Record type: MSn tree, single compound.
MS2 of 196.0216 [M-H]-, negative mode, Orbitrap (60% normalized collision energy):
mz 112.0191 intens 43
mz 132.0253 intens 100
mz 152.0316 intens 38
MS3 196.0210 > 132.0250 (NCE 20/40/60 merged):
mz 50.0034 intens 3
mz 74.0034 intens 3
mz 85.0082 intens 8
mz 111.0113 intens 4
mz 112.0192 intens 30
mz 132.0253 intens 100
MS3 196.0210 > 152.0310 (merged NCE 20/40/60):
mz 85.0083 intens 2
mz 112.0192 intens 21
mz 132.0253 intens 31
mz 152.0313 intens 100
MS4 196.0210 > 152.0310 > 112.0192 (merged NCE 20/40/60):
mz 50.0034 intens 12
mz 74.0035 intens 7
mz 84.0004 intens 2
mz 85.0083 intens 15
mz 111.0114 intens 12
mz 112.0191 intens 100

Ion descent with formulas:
C9H4F2NO2- -(CHFO2)-> C8H3FN-
C9H4F2NO2- -(CO2)-> C8H4F2N- -(F2H2)-> C8H2N-
So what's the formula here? C9H5F2NO2. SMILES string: O=C(O)c1cc2c(F)cc(F)cc2[nH]1.
